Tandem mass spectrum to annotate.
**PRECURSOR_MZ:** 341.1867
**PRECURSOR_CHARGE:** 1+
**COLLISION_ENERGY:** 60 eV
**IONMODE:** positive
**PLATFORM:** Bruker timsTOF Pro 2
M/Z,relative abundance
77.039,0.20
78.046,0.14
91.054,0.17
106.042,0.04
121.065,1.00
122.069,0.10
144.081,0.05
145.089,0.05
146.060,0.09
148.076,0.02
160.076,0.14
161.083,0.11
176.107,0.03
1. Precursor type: [M+H]+
2. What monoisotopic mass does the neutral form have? 340.1787
3. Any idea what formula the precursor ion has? C20H25N2O3+
4. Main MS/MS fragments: 160.076 C10H10NO+, 121.065 C8H9O+, 91.054 C7H7+, 78.046 C6H6+, 77.039 C6H5+
5. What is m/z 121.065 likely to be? C8H9O+
6. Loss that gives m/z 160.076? C10H15NO2
7. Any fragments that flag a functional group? 121.065 = methoxybenzyl; 91.054 = benzyl/tropylium; 77.039 = phenyl
8. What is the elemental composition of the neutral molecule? C20H24N2O3
9. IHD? 10
10. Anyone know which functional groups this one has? amide, methoxy, aniline nitrogen, benzene ring
11. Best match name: 2-[(5-methoxy-2,3-dihydro-1H-inden-4-yl)amino]-N-[(4-methoxyphenyl)methyl]acetamide
12. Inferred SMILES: COc1ccc(CNC(=O)CNc2c(OC)ccc3c2CCC3)cc1
